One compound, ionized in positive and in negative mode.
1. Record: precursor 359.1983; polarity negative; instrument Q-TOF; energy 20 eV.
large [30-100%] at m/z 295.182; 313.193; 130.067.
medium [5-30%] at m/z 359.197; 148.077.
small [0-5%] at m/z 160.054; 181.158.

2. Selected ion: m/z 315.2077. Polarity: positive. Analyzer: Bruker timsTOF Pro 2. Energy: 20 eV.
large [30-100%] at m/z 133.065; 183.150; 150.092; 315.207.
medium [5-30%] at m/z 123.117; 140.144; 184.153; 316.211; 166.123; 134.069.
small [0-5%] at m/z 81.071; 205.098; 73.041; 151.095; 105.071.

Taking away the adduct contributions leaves 314.2001 from 359.1983 as [M+HCOO]-; 314.2004 from 315.2077 as [M+H]+.
Question: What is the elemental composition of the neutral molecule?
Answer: C19H26N2O2
Question: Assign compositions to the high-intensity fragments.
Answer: from the [M+H]+ precursor, 183.150 C10H19N2O+; 150.092 C9H12NO+; 140.144 C9H18N+; 133.065 C9H9O+; 123.117 C9H15+
Question: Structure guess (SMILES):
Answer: C1c2ccccc2C(NC(=O)NCCC2=CCCCCC2)C1O
